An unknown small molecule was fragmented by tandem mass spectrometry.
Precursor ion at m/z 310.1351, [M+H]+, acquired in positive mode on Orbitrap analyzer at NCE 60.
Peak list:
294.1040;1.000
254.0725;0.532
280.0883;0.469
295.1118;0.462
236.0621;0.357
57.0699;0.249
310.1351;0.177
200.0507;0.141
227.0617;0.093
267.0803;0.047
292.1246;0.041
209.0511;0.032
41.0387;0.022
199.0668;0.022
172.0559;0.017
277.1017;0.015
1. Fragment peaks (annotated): 294.1040 C17H13FN3O+, 280.0883 C16H11FN3O+, 254.0725 C14H9FN3O+
2. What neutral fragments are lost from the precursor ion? C4H8 (butene) to 254.0725
3. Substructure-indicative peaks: 57.0699 = butyl cation
4. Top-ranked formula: C18H16FN3O
5. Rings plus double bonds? 12
6. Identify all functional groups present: benzene ring, pyridine, imidazole, aryl fluoride
7. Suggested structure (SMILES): CC(C)(C)c1nc2c3cc[nH]c(=O)c3c3cc(F)ccc3c2[nH]1
8. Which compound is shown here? Pyridone 6
